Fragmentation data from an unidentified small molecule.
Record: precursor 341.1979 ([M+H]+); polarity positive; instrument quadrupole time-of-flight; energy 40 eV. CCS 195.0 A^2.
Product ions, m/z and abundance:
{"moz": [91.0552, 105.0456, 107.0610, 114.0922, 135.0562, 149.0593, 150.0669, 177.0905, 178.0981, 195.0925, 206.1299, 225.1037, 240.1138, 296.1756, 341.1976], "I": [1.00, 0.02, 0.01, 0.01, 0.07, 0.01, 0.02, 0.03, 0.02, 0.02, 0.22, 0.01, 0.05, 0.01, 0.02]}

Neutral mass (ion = [M+H]+): 341.1979 - 1.0073 = 340.1906 Da.
Mass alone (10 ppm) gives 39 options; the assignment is C19H24N4O2, error +2.1 ppm, RDBE 10.
MS2 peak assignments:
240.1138 C14H14N3O+, loss of C5H11NO
206.1299 C11H16N3O+, loss of C8H9NO
135.0562 C7H7N2O+, loss of C12H18N2O
91.0552 C7H7+, loss of C12H18N4O2; benzyl/tropylium
Proposed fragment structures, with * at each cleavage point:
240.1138 *CNc1ccnc(C(=O)NCc2ccccc2)c1
206.1299 *c1cc(NCC(=O)N(CC)CC)ccn1
91.0552 *Cc1ccccc1
We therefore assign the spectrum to CCN(CC)C(=O)CNc1ccnc(C(=O)NCc2ccccc2)c1, a compound of formula C19H24N4O2.
